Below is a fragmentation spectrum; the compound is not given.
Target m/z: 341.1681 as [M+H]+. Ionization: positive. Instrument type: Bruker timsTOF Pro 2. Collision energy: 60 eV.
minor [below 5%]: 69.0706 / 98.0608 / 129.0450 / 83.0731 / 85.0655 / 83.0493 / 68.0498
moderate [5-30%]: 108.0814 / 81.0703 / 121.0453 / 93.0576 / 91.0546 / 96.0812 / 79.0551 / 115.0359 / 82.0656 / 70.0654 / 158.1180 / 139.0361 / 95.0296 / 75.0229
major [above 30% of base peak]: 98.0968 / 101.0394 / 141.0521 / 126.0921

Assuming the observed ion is [M+H]+, M is 341.1681 - 1.0073 = 340.1608 Da.
There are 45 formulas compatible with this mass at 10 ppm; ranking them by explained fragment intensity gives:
C17H22F2N2O3 +2.9 ppm, 100%
C15H19F3N6 -4.4 ppm, 98%
C12H20N8O4 +0.2 ppm, 94%
C16H24N2O6 -7.7 ppm, 91%
C17H25FN2O2S -3.7 ppm, 89%
Under C17H22F2N2O3, m/z 158.1180 reads as C8H16NO2+; under C15H19F3N6 it has no valid formula.
Given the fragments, C17H22F2N2O3 is the most plausible formula (+2.9 ppm; RDBE 7).
Fragment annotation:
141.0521 C8H7F2+, loss of C9H16N2O3
126.0921 C7H12NO+, loss of C10H11F2NO2
121.0453 C8H6F+, loss of C9H17FN2O3
98.0968 C6H12N+, loss of C11H11F2NO3
93.0576 C6H7N+, loss of C11H16F2NO3
91.0546 C7H7+, loss of C10H16F2N2O3; benzyl/tropylium
81.0703 C6H9+, loss of C11H14F2N2O3
Substructures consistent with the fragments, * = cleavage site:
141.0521 *C(C)c1cccc(F)c1F
98.0968 *C1CCN(*)CC1C
The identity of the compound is COC(=O)C1CCN(C(=O)NC(C)c2cccc(F)c2F)CC1C, formula C17H22F2N2O3.
Positional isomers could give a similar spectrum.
